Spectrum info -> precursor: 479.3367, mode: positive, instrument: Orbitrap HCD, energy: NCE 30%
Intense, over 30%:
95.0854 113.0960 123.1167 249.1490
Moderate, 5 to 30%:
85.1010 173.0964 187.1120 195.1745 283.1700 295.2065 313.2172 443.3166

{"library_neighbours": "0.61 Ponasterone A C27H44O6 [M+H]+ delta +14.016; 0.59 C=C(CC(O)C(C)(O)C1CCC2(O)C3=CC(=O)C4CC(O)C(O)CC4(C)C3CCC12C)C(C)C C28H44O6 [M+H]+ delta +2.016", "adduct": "[M+H]+", "formula": "C28H46O6", "fragments": "123.1167 C9H15+, 113.0960 C7H13O+, 95.0854 C7H11+", "rdbe": "6", "class": "Bile acids, alcohols and derivatives", "smiles": "CC(C)C(C)CC(O)C(C)(O)C1CCC2(O)C3=CC(=O)C4CC(O)C(O)CC4(C)C3CCC12C", "reported_from": "Polyporus umbellatus"}
